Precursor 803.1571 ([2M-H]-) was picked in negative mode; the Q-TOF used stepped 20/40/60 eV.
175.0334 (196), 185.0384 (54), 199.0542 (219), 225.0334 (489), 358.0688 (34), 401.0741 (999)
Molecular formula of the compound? C18H18N4O3S2
Elucidated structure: Cc1cc(S(N)(=O)=O)ccc1CNC(=O)Nc1ncc(-c2ccccc2)s1
